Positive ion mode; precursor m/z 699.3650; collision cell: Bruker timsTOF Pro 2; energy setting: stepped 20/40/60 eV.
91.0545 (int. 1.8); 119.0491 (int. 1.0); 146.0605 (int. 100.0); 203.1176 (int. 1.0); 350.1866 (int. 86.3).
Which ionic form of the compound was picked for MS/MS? [2M+H]+. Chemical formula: C21H23N3O2. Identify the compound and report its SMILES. COc1ccc(CNC2CCN(C(=O)Cc3ccccc3)C2)cc1C#N.
